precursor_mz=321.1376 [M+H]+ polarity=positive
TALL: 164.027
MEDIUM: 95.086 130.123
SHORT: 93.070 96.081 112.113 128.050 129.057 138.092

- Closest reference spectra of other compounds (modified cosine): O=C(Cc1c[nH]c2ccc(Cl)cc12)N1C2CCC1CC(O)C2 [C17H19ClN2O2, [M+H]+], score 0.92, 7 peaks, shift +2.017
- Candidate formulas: C15H26ClO3P (-1.5 ppm), C17H21ClN2O2 (+3.6 ppm), C15H25FO2S2 (+7.3 ppm), C18H16N4O2 (+9.4 ppm), C14H21FO7 (+10.0 ppm); 49 CHNOPSFCl formulas within 10 ppm
- Provide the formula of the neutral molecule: C17H21ClN2O2
- Formula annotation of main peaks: 164.027 C9H7ClN+, 130.123 C7H16NO+, 95.086 C7H11+
- How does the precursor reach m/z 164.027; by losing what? C8H15NO2
- What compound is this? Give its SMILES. CC1CC(CO)CCN1C(=O)Cc1c[nH]c2ccc(Cl)cc12
- Putative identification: rac-2-(5-chloro-1H-indol-3-yl)-1-[(2R,4R)-4-(hydroxymethyl)-2-methylpiperidin-1-yl]ethan-1-one
- Instrument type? Bruker timsTOF Pro 2
- Which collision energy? 40 eV
- CCS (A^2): 178.0
